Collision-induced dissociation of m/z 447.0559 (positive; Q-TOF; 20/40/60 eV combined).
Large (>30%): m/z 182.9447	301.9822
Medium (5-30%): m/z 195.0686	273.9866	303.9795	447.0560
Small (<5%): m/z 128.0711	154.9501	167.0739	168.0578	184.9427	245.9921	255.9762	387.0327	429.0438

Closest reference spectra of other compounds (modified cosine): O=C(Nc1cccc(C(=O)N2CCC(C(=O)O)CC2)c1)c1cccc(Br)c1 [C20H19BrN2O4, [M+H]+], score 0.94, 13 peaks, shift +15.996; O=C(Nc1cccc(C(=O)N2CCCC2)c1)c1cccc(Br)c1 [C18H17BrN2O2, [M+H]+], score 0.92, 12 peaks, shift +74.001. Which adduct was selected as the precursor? [M+H]+. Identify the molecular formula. C20H19BrN2O5. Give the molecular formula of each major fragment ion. 301.9822 C14H9BrNO2+, 273.9866 C13H9BrNO+, 255.9762 C13H7BrN+, 195.0686 C13H9NO+, 182.9447 C7H4BrO+. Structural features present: carboxylic acid; amide; benzene ring; morpholine; aryl bromide. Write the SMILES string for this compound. O=C(O)CC1CN(C(=O)c2cccc(NC(=O)c3cccc(Br)c3)c2)CCO1. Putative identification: 2-{4-[3-(3-bromobenzamido)benzoyl]morpholin-2-yl}acetic acid.
